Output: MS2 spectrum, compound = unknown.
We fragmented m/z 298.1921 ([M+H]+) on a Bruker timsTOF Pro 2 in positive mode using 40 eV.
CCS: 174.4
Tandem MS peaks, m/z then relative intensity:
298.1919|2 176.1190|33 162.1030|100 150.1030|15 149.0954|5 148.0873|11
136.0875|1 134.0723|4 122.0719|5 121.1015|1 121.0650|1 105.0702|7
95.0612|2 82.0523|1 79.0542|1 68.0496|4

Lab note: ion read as [M+H]+, so M = 298.1921 - 1.0073 = 297.1848 Da.
Mass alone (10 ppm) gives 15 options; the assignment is C18H23N3O, error +2.4 ppm, RDBE 9.
Major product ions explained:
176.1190 C10H14N3+, loss of C8H10O
162.1030 C9H12N3+, loss of C9H12O
150.1030 C8H12N3+, loss of C10H12O
149.0954 C10H13O+, loss of C8H11N3
148.0873 C8H10N3+, loss of C10H14O
122.0719 C6H8N3+, loss of C12H16O
105.0702 C8H9+, loss of C10H15N3O
Everything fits c1(C)cccc(C)c1OCCn1nc(C2CC2)nc1C1CC1, a C18H23N3O molecule.
